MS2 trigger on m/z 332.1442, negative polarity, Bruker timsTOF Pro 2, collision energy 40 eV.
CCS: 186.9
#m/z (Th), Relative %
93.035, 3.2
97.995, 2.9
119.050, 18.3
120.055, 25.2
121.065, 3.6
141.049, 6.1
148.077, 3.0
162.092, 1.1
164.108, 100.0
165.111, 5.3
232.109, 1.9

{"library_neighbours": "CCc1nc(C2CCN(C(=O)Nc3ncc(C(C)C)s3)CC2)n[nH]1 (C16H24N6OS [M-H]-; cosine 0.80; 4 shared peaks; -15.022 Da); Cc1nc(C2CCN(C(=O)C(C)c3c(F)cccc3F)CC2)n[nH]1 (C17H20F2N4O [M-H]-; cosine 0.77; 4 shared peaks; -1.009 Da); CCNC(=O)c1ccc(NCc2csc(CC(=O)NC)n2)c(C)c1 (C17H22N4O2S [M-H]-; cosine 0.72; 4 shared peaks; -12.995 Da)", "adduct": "[M-H]-", "formula": "C17H23N3O2S", "groups": "phenol, urea, benzene ring, thiazole", "smiles": "CCN(C(=O)Nc1ncc(C(C)C)s1)C(C)c1cccc(O)c1"}
